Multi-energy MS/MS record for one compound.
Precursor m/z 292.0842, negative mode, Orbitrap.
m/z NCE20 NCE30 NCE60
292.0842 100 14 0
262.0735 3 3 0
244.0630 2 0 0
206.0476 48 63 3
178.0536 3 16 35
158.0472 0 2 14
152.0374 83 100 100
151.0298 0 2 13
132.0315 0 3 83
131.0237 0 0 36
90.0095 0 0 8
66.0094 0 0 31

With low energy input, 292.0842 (C12H11FN5O3-) is the prominent product ion; with high energy input, 152.0374 (C5H3FN5-) is.
{"adduct": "[M-H]-", "fragments": "178.0536 C7H5FN5-, 158.0472 C7H4N5-, 152.0374 C5H3FN5-, 132.0315 C5H2N5-, 131.0237 C5HN5-", "formula": "C12H12FN5O3", "smiles": "C#CC1(CO)OC(n2cnc3c(N)nc(F)nc32)CC1O", "name": "Islatravir"}
